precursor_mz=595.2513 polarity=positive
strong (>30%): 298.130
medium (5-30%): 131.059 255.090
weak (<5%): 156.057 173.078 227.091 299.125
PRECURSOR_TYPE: [2M+H]+. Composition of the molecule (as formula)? C15H15N5O2. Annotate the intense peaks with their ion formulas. 298.130 C15H16N5O2+; 131.059 C8H7N2+. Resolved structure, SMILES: CN1CC(c2nc(Cc3c[nH]c4ncccc34)no2)CC1=O. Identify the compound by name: 1-methyl-4-[3-({1H-pyrrolo[2,3-b]pyridin-3-yl}methyl)-1,2,4-oxadiazol-5-yl]pyrrolidin-2-one. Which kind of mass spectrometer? Bruker timsTOF Pro 2. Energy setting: 40 eV. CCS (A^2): 224.2.
